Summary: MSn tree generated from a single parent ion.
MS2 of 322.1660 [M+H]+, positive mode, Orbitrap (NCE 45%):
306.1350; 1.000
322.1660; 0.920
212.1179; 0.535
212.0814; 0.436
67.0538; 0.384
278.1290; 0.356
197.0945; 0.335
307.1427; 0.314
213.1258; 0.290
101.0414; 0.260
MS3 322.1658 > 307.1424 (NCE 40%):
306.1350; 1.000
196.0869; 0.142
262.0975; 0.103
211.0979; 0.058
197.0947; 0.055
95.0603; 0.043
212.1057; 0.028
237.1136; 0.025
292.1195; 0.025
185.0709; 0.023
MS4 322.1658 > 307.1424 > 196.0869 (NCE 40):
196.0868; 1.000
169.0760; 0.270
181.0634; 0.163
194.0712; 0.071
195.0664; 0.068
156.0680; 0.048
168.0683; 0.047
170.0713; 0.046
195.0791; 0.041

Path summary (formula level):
C18H20N5O+ -(CH3)-> C17H17N5O+ -(C5H7N2O)-> C12H10N3+
{"formula": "C18H19N5O", "smiles": "Cc1ccc(Oc2ccc(Nc3cc(C(C)C)ncn3)cc2)nn1"}
